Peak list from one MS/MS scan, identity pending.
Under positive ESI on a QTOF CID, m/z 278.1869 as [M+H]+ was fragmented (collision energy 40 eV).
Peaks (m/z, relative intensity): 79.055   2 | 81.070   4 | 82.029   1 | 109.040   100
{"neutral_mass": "277.1790", "precursor_ion": "C15H24N3O2+", "formula": "C15H23N3O2", "smiles": "Cn1cc(C(=O)N2CC(C)(C)OC3(CCCC3)C2)cn1"}
